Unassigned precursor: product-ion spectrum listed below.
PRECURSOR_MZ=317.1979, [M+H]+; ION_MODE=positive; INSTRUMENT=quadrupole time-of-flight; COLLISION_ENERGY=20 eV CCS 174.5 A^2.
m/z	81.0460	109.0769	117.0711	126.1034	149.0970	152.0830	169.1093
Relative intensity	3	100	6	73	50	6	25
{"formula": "C17H24N4O2", "groups": "methoxy; urea; benzene ring; pyrazole", "name": "3-[(1-ethyl-1H-pyrazol-3-yl)methyl]-1-(1-methoxy-2-phenylpropan-2-yl)urea", "smiles": "CCn1ccc(CNC(=O)NC(C)(COC)c2ccccc2)n1"}
